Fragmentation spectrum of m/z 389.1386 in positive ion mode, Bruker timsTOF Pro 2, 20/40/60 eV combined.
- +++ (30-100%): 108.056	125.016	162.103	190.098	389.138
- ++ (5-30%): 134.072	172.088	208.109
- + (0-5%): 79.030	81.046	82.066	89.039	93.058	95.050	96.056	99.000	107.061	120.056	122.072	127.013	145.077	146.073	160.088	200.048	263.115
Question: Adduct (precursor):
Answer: [M+H]+
Question: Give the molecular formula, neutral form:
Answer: C19H21ClN4O3
Question: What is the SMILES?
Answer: O=C(O)CN(Cc1ccc(Cl)cc1)C(=O)C1CCN(c2cnccn2)CC1
